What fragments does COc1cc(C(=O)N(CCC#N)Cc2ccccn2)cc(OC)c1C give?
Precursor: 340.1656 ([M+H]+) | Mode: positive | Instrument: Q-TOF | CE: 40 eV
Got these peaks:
77.039 5; 91.055 29; 93.070 7; 108.057 5; 123.081 26; 136.053 13; 151.076 36; 179.071 100
CCS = 183.2
